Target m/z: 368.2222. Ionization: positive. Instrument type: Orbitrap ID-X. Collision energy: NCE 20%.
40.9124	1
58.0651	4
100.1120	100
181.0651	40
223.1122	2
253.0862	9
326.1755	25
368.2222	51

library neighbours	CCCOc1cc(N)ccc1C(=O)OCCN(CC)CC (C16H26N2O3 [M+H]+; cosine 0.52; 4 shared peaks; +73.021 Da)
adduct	[M]+
formula	C23H30NO3+
neutral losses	C3H6 (propene) to 326.1755
name	propantheline
smiles	CC(C)[N+](C)(CCOC(=O)C1c2ccccc2Oc2ccccc21)C(C)C
